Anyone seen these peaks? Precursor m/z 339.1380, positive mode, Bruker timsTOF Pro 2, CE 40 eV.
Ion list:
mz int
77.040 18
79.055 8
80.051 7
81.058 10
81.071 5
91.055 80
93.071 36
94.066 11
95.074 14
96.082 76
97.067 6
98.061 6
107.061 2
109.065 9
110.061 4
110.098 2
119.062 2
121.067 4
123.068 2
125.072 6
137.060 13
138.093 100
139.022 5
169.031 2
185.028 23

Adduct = [M+H]+
Formula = C16H22N2O4S
Smiles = CCC(NS(=O)(=O)c1cc(C)ccc1OC)c1c(C)noc1C
